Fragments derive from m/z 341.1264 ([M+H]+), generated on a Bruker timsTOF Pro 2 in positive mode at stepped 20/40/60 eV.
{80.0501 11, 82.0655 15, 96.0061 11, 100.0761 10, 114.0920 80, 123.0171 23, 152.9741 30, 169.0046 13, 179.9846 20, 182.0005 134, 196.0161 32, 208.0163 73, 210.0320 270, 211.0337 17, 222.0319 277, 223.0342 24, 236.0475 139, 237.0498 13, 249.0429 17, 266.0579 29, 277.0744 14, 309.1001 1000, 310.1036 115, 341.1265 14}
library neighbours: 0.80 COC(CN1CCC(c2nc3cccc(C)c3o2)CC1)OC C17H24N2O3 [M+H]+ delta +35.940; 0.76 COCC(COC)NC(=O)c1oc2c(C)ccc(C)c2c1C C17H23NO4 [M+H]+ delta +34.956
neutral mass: 340.1181
formula: C12H19F3N4O2S
fragments: 309.1001 C11H16F3N4OS+, 236.0475 C8H9F3N3S+, 222.0319 C7H7F3N3S+, 210.0320 C8H8N3O2S+, 182.0005 C4H3F3N3S+
smiles: N1(c2nnc(C(F)(F)F)s2)CCCN(CC(OC)OC)CC1
